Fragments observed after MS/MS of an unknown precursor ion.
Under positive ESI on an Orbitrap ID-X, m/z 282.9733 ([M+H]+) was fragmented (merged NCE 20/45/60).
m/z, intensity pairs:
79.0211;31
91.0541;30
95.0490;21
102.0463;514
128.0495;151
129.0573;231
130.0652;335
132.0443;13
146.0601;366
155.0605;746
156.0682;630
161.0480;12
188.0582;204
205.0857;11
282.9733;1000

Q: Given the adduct [M+H]+, what is the neutral mass? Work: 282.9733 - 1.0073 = 281.9660 Da.
Elemental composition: C10H7IN2, +2.2 ppm, RDBE 8.
The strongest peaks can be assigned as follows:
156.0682 C10H8N2+, loss of an iodine radical (I)
155.0605 C10H7N2+, loss of hydrogen iodide (HI)
Bond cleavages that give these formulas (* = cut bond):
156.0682 *c1cc(-c2ccccc2)ncn1
155.0605 *c1cc(-c2ccccc2)ncn1
Everything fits 4-iodo-6-phenylpyrimidine, C10H7IN2, SMILES Ic1cc(-c2ccccc2)ncn1.
